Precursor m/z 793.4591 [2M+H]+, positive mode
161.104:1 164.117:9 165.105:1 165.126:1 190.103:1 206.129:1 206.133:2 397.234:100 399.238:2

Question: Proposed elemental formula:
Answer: C21H28N6O2
Question: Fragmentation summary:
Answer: 397.234 C21H29N6O2+, 164.117 C9H14N3+
Question: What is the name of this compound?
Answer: N-[1-(1,3-dimethyl-1H-pyrazol-5-yl)-2-oxopiperidin-3-yl]-2-(3-methylpyrrolidin-1-yl)pyridine-4-carboxamide
Question: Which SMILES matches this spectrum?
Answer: c1cnc(N2CCC(C)C2)cc1C(=O)NC1CCCN(c2cc(C)nn2C)C1=O
Question: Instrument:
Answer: Bruker timsTOF Pro 2
Question: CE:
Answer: stepped 20/40/60 eV
Question: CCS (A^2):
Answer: 281.7
